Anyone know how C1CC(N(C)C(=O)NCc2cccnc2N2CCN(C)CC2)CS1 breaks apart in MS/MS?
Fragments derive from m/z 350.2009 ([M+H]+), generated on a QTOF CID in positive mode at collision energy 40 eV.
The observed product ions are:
BEGIN PEAKS
133.077 / 100 <C8H9N2+>,
176.082 / 64 <C9H10N3O+>,
233.140 / 38 <C12H17N4O+>,
121.077 / 26 <C7H9N2+>,
190.134 / 15 <C11H16N3+>,
87.027 / 15 <C4H7S+>,
82.066 / 14 <C5H8N+>,
109.077 / 11 <C6H9N2+>,
175.111 / 8,
147.092 / 7 <C9H11N2+>,
159.092 / 7 <C10H11N2+>,
178.134 / 6 <C10H16N3+>,
92.050 / 6 <C6H6N+>,
144.048 / 5 <C6H10NOS+>,
98.084 / 4 <C5H10N2+>,
202.098 / 4 <C11H12N3O+>,
231.125 / 3 <C12H15N4O+>,
162.103 / 2 <C9H12N3+>
END PEAKS
Ion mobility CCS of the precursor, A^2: 182.8
